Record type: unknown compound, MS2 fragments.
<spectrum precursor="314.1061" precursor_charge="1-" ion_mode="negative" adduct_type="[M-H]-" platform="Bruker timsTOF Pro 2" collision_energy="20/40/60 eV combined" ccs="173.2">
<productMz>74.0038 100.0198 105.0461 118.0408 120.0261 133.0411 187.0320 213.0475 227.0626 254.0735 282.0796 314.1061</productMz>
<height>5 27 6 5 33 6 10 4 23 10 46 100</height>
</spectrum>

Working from [M-H]-: M = 314.1061 + 1.0073 = 315.1134 Da.
40 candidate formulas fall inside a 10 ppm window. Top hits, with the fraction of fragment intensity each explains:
C15H14FN5O2 +0.7 ppm, 100%
C16H18N3O2P -0.9 ppm, 81%
C17H18ClN3O -1.5 ppm, 75%
Annotation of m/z 120.0261 as C7H3FN- requires C15H14FN5O2; C16H18N3O2P cannot supply it.
Fragment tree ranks C15H14FN5O2 first (+0.7 ppm, RDBE 11).
Reading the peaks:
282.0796 C14H9FN5O-, loss of methanol (CH4O)
227.0626 C13H8FN2O-, loss of C2H5N3O
187.0320 C10H4FN2O-, loss of C5H9N3O
133.0411 C7H5N2O-, loss of C8H8FN3O
120.0261 C7H3FN-, loss of C8H10N4O2
105.0461 C6H5N2-, loss of C9H8FN3O2
100.0198 C7H2N-, loss of C8H11FN4O2
Assign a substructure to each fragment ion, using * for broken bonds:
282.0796 *C1CN(C(=O)c2ccc(F)c(C#N)c2)CC1c1c[nH]nn1
187.0320 *CN(C*)C(=O)c1ccc(F)c(C#N)c1
120.0261 *c1ccc(F)c(C#N)c1
100.0198 *c1ccc(*)c(C#N)c1
The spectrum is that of 2-fluoro-5-[(3S,4S)-3-methoxy-4-(1H-1,2,3-triazol-4-yl)pyrrolidine-1-carbonyl]benzonitrile, C15H14FN5O2, SMILES COC1CN(C(=O)c2ccc(F)c(C#N)c2)CC1c1c[nH]nn1.
